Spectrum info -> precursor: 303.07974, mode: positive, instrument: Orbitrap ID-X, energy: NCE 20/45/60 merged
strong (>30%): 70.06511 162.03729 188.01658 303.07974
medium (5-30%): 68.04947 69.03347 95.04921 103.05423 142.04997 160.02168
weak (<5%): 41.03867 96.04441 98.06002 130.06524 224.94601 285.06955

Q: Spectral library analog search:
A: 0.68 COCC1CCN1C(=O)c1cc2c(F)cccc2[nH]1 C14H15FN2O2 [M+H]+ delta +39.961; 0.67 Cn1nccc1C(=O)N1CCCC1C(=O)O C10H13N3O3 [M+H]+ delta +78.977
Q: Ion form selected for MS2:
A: [M+H]+
Q: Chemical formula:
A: C15H14N2O3S
Q: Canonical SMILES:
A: O=C(O)C1CCN(C(=O)c2cc(-c3ccccc3)ns2)C1
